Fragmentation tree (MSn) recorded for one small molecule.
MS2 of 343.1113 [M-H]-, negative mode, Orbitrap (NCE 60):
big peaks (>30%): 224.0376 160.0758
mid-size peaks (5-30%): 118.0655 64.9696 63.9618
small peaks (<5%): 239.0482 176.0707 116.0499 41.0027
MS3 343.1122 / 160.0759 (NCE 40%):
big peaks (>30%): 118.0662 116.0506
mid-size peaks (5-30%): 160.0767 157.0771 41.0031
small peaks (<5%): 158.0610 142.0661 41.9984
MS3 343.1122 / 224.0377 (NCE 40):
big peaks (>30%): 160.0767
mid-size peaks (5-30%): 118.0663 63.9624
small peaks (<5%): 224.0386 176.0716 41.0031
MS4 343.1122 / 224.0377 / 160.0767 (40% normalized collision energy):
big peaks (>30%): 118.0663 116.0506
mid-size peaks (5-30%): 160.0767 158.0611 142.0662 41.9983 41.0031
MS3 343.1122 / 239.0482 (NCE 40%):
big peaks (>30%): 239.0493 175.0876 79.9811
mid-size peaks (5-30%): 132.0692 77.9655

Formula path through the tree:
C18H19N2O3S-, minus C8H9NO2S gives C10H10NO-
C18H19N2O3S-, minus C8H9N gives C10H10NO3S-, minus O2S gives C10H10NO-
C18H19N2O3S-, minus C8H8 gives C10H11N2O3S-
1. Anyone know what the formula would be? C18H20N2O3S
2. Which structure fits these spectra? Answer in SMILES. CC(=O)N1CCc2cc(S(=O)(=O)NC(C)c3ccccc3)ccc21
